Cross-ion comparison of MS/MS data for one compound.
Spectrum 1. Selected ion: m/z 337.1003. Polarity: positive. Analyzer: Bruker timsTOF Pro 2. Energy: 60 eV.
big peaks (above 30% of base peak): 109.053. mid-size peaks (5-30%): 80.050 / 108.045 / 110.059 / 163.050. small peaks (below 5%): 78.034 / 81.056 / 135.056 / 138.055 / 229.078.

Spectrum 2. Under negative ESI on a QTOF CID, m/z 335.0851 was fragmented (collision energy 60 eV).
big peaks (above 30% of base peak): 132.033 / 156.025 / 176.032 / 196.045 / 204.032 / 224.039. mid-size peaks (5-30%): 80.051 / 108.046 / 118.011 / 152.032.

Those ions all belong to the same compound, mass 336.0930 from 337.1003 as [M+H]+, 336.0924 from 335.0851 as [M-H]-.
Formula	C16H14F2N2O4
Fragments	from the [M-H]- precursor, 204.032 C10H6NO4-, 152.032 C8H4F2N-, 132.033 C7H4N2O-, 108.046 C6H6NO-, 80.051 C5H6N-
Name	methyl 2-(2,5-difluorophenyl)-2-[(1-methyl-2-oxo-1,2-dihydropyridin-4-yl)formamido]acetate
Smiles	O(C)C(=O)C(NC(=O)c1ccn(C)c(=O)c1)c1cc(F)ccc1F
